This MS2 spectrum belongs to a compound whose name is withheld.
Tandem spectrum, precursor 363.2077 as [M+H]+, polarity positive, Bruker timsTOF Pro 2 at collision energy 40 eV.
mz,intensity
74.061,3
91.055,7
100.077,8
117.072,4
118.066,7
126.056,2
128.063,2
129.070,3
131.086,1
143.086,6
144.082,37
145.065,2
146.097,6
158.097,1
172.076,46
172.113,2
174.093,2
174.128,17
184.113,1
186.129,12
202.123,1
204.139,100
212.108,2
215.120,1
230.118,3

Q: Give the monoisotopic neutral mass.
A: 362.1994
Q: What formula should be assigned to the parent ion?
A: C23H27N2O2+
Q: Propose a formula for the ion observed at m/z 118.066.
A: C8H8N+
Q: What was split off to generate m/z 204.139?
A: C10H9NO
Q: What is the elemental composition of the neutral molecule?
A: C23H26N2O2
Q: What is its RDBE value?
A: 12
Q: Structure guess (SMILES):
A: Cc1ccc(-c2cc(CN3CCC(c4ccccc4)C(CO)C3)on2)cc1
Q: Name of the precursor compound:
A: [(3R,4R)-1-{[3-(4-methylphenyl)-1,2-oxazol-5-yl]methyl}-4-phenylpiperidin-3-yl]methanol
